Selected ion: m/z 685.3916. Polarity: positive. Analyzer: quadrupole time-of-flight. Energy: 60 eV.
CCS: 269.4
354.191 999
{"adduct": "[2M+Na]+", "formula": "C17H25N5O2", "rdbe": "8"}
